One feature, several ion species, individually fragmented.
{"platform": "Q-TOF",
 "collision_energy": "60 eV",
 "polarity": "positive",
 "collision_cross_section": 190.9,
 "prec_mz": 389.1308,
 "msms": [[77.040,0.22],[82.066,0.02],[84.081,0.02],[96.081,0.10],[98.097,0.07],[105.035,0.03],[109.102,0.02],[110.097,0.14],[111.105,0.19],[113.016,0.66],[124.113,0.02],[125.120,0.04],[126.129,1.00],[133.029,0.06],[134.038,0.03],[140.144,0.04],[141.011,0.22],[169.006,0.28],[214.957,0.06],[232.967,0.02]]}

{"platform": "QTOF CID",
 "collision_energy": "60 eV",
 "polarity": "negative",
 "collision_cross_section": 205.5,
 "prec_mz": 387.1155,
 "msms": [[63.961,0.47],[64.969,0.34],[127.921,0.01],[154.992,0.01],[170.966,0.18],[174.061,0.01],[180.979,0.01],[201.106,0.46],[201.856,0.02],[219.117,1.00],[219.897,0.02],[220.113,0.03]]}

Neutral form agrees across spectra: 388.1235 from 389.1308 as [M+H]+; 388.1228 from 387.1155 as [M-H]-.
1. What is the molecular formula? C17H25ClN2O4S
2. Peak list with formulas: from the [M+H]+ precursor, 169.006 C8H6ClO2+, 126.129 C8H16N+, 111.105 C7H13N+, 110.097 C7H12N+, 77.040 C6H5+
3. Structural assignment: Cc1c(C(=O)O)cc(Cl)cc1S(=O)(=O)NCC1N(C)CCCC1(C)C
